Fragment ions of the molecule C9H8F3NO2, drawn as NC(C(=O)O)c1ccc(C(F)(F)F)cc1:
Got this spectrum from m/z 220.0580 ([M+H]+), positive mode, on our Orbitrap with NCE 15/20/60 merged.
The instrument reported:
mass/charge:
127.035; 174.053; 175.037; 203.032; 220.059
rel_int:
1.00; 0.76; 0.11; 0.36; 0.15
annotation:
C7H5F2+; C8H7F3N+; C8H6F3O+; C9H6F3O2+; C9H9F3NO2+
